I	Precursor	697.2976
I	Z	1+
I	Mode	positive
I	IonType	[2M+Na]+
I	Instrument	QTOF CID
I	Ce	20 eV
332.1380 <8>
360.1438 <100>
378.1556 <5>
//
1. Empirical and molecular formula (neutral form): C18H19N5O2
2. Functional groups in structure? amide, phenol, benzene ring
3. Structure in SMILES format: CC(C)(C)c1ccc(O)c(NC(=O)c2cccc(-n3cnnn3)c2)c1
